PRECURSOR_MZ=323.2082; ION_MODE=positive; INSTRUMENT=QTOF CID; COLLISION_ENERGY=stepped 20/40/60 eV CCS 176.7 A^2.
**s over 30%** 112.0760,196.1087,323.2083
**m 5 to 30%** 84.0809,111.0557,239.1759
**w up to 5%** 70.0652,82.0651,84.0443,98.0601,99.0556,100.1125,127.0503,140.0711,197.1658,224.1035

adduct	[M+H]+
formula	C16H26N4O3
smiles	Cc1nnc(C2CN(CC(=O)N3CCC(C)CC3)CC(C)O2)o1
